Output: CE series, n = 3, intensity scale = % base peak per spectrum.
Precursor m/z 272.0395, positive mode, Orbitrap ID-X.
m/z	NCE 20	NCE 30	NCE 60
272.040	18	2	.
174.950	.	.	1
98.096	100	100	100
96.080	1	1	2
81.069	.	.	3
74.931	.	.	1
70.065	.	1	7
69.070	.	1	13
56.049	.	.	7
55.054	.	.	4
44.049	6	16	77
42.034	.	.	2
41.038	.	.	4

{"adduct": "[M+H]+", "fragments": "98.096 C6H12N+, 69.070 C5H9+, 44.049 C2H6N+", "formula": "C10H14BrN3O", "smiles": "Brc1cnc(OCC2CCCNC2)nc1"}
